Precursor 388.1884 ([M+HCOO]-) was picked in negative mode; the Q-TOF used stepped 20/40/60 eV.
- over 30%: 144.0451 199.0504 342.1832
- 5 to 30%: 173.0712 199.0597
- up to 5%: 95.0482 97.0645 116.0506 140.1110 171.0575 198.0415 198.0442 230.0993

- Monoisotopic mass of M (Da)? 343.1896
- Precursor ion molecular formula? C20H26N3O5-
- Annotate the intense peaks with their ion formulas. 342.1832 C19H24N3O3-, 199.0504 C11H7N2O2-, 173.0712 C10H9N2O-, 144.0451 C9H6NO-
- How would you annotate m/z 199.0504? C11H7N2O2-
- Which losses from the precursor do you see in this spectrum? CH2O2 (formic acid from the adduct) to 342.1832
- Give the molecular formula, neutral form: C19H25N3O3
- Rings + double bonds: 9
- Contained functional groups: alcohol, urea, benzene ring, pyridine
- Which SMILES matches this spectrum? CN(CC1CCCCC1O)C(=O)NCc1cc(=O)[nH]c2ccccc12
- Record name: 3-[(2-hydroxycyclohexyl)methyl]-3-methyl-1-[(2-oxo-1,2-dihydroquinolin-4-yl)methyl]urea
